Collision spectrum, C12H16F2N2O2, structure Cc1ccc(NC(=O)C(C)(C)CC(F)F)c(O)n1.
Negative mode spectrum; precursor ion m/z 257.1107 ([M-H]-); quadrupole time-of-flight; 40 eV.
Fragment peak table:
149.036 100 C7H5N2O2-
202.075 46 C11H10N2O2-
122.048 38 C6H6N2O-
133.041 33 C7H5N2O-
147.056 27 C8H7N2O-
123.056 23 C6H7N2O-
217.098 14 C12H13N2O2-
201.066 13 C11H9N2O2-
189.103 6 C11H13N2O-
121.040 5 C6H5N2O-
237.105 4 C12H14FN2O2-
173.072 3 C10H9N2O-
159.057 3
90.036 2
Ion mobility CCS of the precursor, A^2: 156.4
